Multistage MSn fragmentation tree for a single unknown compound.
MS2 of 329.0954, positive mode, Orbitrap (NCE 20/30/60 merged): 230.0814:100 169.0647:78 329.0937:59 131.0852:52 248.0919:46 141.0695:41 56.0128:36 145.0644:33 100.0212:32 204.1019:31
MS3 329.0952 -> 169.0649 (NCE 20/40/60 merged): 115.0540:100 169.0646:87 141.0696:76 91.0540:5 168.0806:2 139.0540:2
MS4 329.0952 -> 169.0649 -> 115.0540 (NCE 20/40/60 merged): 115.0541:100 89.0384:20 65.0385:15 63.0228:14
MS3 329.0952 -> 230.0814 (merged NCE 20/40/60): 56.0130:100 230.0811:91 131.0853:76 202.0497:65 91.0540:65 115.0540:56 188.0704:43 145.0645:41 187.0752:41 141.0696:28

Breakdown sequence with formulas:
C17H17N2O3S+ -(C5H8N2O2S)-> C12H9O+ -(C3H2O)-> C9H7+
C17H17N2O3S+ -(C4H5NS)-> C13H12NO3+
Adduct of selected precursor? [M+H]+
What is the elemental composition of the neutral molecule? C17H16N2O3S
Resolved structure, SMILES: O=C1OC2(CCN(C(=O)Nc3cccs3)CC2)c2ccccc21
